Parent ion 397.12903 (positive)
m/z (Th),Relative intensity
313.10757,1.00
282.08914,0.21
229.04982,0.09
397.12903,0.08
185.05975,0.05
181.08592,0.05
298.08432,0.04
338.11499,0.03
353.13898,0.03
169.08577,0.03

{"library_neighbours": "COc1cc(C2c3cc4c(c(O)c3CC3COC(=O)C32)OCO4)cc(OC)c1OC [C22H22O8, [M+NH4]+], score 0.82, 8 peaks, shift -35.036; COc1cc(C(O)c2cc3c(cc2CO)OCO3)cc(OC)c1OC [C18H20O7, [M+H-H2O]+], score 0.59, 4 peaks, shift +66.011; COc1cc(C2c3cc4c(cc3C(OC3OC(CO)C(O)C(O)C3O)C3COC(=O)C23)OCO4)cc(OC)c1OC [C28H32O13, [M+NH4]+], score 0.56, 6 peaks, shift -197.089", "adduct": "[M+H-H2O]+", "neutral_mass": "414.1315", "candidate_formulas": "C14H28FN4O3PS2 (-0.3 ppm), C23H18N4O4 (-1.2 ppm), C22H22O8 (+2.1 ppm), C17H23ClF4N2O3 (-2.5 ppm), C18H21F3N4O2S (-3.4 ppm); 93 CHNOPSFCl formulas within 5 ppm", "formula": "C22H22O8", "rdbe": "12", "class": "Podophyllotoxins", "np_class": "Shikimates and Phenylpropanoids; Lignans", "groups": "lactone, alcohol, methoxy, benzene ring", "smiles": "COc1cc(C2c3cc4c(cc3C(O)C3COC(=O)C23)OCO4)cc(OC)c1OC", "reported_from": "Sinopodophyllum hexandrum, Podophyllum peltatum, Dysosma pleiantha and others", "instrument": "Orbitrap ID-X", "collision_energy": "20% (normalized)"}
